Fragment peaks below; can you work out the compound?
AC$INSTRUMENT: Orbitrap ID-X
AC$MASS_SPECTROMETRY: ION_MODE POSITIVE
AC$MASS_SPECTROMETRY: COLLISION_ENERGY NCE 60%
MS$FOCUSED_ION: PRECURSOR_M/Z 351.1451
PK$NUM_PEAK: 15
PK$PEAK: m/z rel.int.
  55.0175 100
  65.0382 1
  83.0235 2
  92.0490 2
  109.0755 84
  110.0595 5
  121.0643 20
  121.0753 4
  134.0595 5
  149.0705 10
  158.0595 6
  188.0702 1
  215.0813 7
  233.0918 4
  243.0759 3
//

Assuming [M+H]+, what neutral mass results? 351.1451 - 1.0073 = 350.1378 Da.
Exam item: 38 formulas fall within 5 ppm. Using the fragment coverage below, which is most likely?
C19H18N4O3 -0.2 ppm, 100%
C12H18N10OS -2.1 ppm, 100%
C14H19ClN8O +2.3 ppm, 100%
C16H19FN4O4 -3.5 ppm, 100%
C17H23N2O4P -4.9 ppm, 100%
Tied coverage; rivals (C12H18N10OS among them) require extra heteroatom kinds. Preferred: C19H18N4O3, -0.2 ppm, RDBE 13.
Assign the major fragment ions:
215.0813 C12H11N2O2+, loss of C7H8N2O
149.0705 C8H9N2O+, loss of C11H10N2O2
134.0595 C8H8NO+, loss of C11H11N3O2
121.0753 C7H9N2+, loss of C12H10N2O3
109.0755 C6H9N2+, loss of C13H10N2O3
Fragment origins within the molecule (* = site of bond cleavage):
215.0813 *Cn1cnc(-c2ccc(OC)cc2)cc1=O
149.0705 *CC(=O)Nc1cccc(C)n1
109.0755 *Nc1cccc(C)n1
Formula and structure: C19H18N4O3; COc1ccc(-c2cc(=O)n(CC(=O)Nc3cccc(C)n3)cn2)cc1
